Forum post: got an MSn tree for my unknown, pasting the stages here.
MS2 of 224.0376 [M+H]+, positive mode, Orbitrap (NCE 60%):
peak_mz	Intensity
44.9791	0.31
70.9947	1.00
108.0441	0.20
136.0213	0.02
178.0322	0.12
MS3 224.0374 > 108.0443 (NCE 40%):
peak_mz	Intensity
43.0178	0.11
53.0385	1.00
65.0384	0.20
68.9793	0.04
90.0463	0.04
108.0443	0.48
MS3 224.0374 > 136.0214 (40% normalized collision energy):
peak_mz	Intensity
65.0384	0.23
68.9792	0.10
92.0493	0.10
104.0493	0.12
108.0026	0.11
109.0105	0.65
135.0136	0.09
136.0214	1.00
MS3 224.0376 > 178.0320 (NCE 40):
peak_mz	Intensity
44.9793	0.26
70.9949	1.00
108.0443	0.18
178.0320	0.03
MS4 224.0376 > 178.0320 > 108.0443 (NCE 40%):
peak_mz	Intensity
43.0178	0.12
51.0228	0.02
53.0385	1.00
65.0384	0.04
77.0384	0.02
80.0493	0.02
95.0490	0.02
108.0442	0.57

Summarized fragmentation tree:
C10H10NO3S+ -(C3H4O3)-> C7H6NS+
C10H10NO3S+ -(CH2O2)-> C9H8NOS+
Formula: C10H9NO3S
Smiles: Cc1ccc(-c2nc(CC(=O)O)cs2)o1
